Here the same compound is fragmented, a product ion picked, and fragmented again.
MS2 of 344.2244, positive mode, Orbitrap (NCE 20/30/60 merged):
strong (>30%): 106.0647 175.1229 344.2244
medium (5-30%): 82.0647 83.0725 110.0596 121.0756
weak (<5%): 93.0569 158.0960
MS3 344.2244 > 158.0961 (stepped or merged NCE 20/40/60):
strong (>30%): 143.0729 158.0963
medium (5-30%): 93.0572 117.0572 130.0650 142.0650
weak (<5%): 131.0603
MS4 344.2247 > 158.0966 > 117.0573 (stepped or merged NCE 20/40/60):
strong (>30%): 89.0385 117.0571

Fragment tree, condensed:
C19H27FN5+ -(C8H15FN4)-> C11H12N+ -(C3H5)-> C8H7N+
Adduct: [M+H]+
Formula: C19H26FN5
Smiles: c1cccnc1CN1CCCC(N(C)c2ncnc(C(C)C)c2F)C1
